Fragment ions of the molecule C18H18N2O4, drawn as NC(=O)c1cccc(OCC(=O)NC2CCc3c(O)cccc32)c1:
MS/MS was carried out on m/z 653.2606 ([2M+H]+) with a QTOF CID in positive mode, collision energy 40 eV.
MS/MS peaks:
strong (>30%): 133.065 178.050 195.077
medium (5-30%): 138.055
